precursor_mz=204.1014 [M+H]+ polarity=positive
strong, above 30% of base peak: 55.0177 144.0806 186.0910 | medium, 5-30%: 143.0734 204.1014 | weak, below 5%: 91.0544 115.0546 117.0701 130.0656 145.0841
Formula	C12H13NO2
Precursor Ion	C12H14NO2+
Fragments	186.0910 C12H12NO+, 144.0806 C10H10N+, 143.0734 C10H9N+, 115.0546 C9H7+, 55.0177 C3H3O+
Groups	carboxylic acid, benzene ring, indole
Smiles	c1ccc(C)c2c(CCC(=O)O)c[nH]c12
Instrument	Orbitrap ID-X
Collision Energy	NCE 20/30/60 merged
